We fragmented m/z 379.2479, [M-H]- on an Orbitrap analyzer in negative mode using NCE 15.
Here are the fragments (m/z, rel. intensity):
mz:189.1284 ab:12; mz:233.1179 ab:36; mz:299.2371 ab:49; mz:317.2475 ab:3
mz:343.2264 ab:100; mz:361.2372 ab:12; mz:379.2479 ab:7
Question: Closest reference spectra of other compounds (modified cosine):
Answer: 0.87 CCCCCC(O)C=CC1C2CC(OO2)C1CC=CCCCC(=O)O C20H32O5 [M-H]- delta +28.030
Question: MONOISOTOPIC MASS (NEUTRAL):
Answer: 380.2563
Question: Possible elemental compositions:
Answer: C22H36O5 (-2.9 ppm), C18H32F4N4 (-3.0 ppm), C20H35F3O3 (+3.5 ppm), C16H34F2N6S (+4.7 ppm); 13 CHNOPSFCl formulas within 5 ppm
Question: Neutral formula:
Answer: C22H36O5
Question: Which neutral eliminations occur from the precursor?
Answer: H2O (water) to 361.2372, H4O2 (two waters) to 343.2264
Question: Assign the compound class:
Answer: Lipids and lipid-like molecules > Fatty Acyls > Fatty acids and conjugates
Question: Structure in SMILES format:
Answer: CCCCC(C)CC(O)C=CC1C(O)CC(=O)C1CCCCC=CC(=O)O
Question: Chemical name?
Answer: Limaprost
